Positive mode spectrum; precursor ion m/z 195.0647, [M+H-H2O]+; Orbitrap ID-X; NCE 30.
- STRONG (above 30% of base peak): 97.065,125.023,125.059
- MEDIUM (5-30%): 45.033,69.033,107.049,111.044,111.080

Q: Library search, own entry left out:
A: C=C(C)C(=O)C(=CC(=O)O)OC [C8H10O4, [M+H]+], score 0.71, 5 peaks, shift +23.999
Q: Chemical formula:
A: C10H12O5
Q: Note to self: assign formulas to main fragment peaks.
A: 125.059 C7H9O2+; 125.023 C6H5O3+; 111.080 C7H11O+; 111.044 C6H7O2+; 107.049 C7H7O+; 97.065 C6H9O+; 69.033 C4H5O+; 45.033 C2H5O+
Q: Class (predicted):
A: Organoheterocyclic compounds > Pyrans > Pyranones and derivatives
Q: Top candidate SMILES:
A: C(C(=O)O)C(C)c1cc(OC)cc(=O)o1
Q: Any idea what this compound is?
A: 3-(4-methoxy-6-oxopyran-2-yl)butanoic acid
